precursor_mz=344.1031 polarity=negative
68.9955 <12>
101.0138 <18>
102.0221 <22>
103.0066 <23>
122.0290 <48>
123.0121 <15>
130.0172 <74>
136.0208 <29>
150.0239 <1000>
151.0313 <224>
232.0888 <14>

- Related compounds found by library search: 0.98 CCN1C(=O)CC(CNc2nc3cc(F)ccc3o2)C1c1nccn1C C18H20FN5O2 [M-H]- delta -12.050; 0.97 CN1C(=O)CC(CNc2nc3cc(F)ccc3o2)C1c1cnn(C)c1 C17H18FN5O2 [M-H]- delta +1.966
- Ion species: [M-H]-
- Candidate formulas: C16H19F3NO2P (-0.5 ppm), C15H15F4N3O2 (+1.0 ppm), C12H17ClFN7O2 (-3.6 ppm), C13H20F4NO3P (-3.8 ppm); 76 CHNOPSFCl formulas within 10 ppm
- Best-fit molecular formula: C15H15F4N3O2
- What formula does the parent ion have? C15H14F4N3O2-
- Which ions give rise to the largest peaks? 151.0313 C7H4FN2O-, 150.0239 C7H3FN2O-, 130.0172 C7H2N2O-
- In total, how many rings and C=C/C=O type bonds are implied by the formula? 8
- Compound: 1-{5-[(5-fluoro-1,3-benzoxazol-2-yl)amino]-2-(trifluoromethyl)piperidin-1-yl}ethan-1-one
- Structure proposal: n1c(NC2CCC(C(F)(F)F)N(C(C)=O)C2)oc2ccc(F)cc12
- Instrument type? Bruker timsTOF Pro 2
- CE: 60 eV
- CCS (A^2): 171.1
